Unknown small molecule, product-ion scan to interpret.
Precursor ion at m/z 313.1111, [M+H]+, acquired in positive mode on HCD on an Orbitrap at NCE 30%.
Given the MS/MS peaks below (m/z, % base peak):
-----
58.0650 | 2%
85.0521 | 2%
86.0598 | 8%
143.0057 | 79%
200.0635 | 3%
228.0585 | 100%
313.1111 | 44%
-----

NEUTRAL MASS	312.1041
FORMULA	C15H18ClFN2O2
SMILES	O=C(NC1CC1)C1CN(Cc2c(F)cccc2Cl)CCO1
